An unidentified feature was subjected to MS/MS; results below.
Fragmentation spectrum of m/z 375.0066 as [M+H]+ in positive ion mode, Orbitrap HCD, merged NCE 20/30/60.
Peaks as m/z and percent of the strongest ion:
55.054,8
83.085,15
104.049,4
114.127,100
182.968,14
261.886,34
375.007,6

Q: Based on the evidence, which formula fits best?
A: C14H20Br2N2
Q: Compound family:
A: Benzenoids > Benzene and substituted derivatives > Phenylmethylamines
Q: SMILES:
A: CN(Cc1cc(Br)cc(Br)c1N)C1CCCCC1
Q: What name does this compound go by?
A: bromhexine
